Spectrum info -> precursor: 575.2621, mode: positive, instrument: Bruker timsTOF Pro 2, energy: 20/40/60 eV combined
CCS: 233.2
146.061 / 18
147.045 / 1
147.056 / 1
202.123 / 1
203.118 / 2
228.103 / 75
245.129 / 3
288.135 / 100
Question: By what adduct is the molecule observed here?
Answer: [2M+H]+
Question: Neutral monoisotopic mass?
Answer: 287.1270
Question: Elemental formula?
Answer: C15H17N3O3
Question: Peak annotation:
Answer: 288.135 C15H18N3O3+, 245.129 C14H17N2O2+, 228.103 C14H14NO2+, 146.061 C9H8NO+
Question: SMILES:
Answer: N(C(=O)C1CCC1)c1ccc(C2CC(=O)NC(=O)N2)cc1
Question: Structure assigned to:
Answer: N-[4-(2,6-dioxo-1,3-diazinan-4-yl)phenyl]cyclobutanecarboxamide
